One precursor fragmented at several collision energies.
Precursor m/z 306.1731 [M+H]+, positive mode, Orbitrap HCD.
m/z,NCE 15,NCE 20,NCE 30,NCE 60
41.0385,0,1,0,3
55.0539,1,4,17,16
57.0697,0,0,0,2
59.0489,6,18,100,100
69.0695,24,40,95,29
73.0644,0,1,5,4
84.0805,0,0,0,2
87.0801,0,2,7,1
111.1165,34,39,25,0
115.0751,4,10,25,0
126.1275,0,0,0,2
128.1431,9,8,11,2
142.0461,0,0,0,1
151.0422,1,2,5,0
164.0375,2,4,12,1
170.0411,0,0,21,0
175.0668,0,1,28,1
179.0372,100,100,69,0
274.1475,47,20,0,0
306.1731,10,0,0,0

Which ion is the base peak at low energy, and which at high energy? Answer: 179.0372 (C6H11O4S+) and 59.0489 (C3H7O+), respectively.
1. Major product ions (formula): 274.1475 C13H24NO3S+, 179.0372 C6H11O4S+, 175.0668 C7H13NO2S+, 164.0375 C5H10NO3S+, 128.1431 C8H18N+, 115.0751 C6H11O2+, 111.1165 C8H15+, 69.0695 C5H9+
2. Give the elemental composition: C14H27NO4S
3. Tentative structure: COC(=O)C(C)(C)CS(=O)(=O)N1CC(C)CCCC1C
